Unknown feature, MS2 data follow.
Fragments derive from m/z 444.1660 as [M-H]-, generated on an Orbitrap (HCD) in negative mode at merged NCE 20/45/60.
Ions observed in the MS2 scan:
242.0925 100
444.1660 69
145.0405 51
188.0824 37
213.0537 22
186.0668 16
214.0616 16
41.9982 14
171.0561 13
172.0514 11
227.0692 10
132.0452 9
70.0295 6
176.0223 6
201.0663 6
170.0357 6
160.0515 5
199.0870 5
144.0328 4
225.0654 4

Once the [M-H]- adduct is accounted for, M = 444.1660 + 1.0073 = 445.1733 Da.
The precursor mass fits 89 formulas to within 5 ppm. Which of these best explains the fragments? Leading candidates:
C19H23F4N5O3 -1.0 ppm, 100%
C18H24N9O3P -1.6 ppm, 100%
C19H24ClN9O2 -2.0 ppm, 100%
C24H23N5O4 -3.9 ppm, 100%
Equal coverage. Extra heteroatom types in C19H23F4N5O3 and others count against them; C24H23N5O4 stands (-3.9 ppm, RDBE 16).
Subformula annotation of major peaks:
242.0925 C13H12N3O2-, loss of C11H10N2O2
213.0537 C11H7N3O2-, loss of C13H15N2O2
188.0824 C10H10N3O-, loss of C14H12N2O3
186.0668 C10H8N3O-, loss of C14H14N2O3
145.0405 C8H5N2O-, loss of C16H17N3O3
Fragments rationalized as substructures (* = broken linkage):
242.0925 *CC1C(=O)NC(C)c2nc3ccccc3c(=O)n21
213.0537 *C1NC(=O)C(*)n2c1nc1ccccc1c2=O
188.0824 *NC(C)c1nc2ccccc2c(=O)n1*
186.0668 *NC(C)c1nc2ccccc2c(=O)n1*
Biosynthetic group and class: Alkaloids; Anthranilic acid alkaloids; Quinazoline alkaloids
Reported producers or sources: Aspergillus fumigatus
The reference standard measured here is Fumiquinazoline a, C24H23N5O4, CC1NC2N(C1=O)c1ccccc1C2(O)CC1C(=O)NC(C)c2nc3ccccc3c(=O)n21.
